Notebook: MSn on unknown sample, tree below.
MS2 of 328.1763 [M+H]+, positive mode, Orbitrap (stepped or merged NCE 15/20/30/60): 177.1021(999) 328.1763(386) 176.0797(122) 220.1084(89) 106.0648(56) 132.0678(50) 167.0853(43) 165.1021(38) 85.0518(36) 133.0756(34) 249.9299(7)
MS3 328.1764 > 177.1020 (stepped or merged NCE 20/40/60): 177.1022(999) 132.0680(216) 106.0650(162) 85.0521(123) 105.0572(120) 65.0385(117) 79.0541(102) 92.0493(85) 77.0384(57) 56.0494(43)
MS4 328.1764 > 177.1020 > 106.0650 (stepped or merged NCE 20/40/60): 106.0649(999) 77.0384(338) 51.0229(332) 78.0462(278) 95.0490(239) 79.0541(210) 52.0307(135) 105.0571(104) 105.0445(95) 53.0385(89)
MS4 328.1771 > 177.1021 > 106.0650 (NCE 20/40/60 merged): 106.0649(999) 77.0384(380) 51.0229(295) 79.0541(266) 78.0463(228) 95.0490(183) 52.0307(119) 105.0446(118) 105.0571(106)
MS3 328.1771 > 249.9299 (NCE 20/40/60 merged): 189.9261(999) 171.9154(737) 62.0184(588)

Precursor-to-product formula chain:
C17H22N5O2+ -(C7H9N3O)-> C10H13N2O+
Anyone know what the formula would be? C17H21N5O2
Canonical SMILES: Cc1ncnc(C(=O)NCc2ccc(N3CCOCC3)nc2)c1C
